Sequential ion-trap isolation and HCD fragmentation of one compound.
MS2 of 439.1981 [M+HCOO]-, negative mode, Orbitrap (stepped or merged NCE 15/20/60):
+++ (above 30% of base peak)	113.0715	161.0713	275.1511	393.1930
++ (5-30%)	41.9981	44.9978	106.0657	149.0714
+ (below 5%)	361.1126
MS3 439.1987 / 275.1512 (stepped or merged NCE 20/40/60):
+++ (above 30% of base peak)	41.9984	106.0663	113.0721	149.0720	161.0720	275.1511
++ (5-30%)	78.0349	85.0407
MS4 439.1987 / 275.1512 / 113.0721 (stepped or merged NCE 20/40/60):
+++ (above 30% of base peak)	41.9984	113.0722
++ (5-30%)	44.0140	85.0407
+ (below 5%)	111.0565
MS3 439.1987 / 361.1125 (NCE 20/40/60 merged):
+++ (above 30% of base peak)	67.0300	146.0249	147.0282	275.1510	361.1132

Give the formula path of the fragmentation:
C23H27N4O5-, minus C9H8O3 gives C14H19N4O2-, minus C9H10N2O gives C5H9N2O-
Q: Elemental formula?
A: C22H26N4O3
Q: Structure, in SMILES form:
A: O=C(CCNC(=O)C1CCCN1C(=O)Cc1ccccc1)NCc1cccnc1
